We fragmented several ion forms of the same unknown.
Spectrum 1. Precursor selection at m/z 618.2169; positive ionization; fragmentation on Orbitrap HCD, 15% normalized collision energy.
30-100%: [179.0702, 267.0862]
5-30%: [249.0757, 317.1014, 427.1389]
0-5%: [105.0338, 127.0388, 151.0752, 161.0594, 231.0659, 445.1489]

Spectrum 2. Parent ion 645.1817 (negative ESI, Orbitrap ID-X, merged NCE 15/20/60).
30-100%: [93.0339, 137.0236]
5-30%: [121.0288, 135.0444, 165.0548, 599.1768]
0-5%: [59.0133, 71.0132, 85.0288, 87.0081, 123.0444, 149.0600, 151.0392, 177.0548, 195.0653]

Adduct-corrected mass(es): 600.1831 from 618.2169 as [M+NH4]+, 600.1835 from 645.1817 as [M+HCOO]-.
Question: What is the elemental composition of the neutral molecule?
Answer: C30H32O13
Question: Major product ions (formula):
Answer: from the [M+HCOO]- precursor, 165.0548 C9H9O3-, 137.0236 C7H5O3-, 135.0444 C8H7O2-, 121.0288 C7H5O2-, 93.0339 C6H5O-
Question: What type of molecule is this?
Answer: Lipids and lipid-like molecules > Prenol lipids
Question: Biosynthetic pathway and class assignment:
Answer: Terpenoids; Monoterpenoids; Pinane monoterpenoids
Question: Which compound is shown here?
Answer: Benzoyloxypaeoniflorin
Question: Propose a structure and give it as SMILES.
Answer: CC12CC3(O)OC(O1)C1(COC(=O)c4ccc(O)cc4)C3CC21OC1OC(COC(=O)c2ccccc2)C(O)C(O)C1O
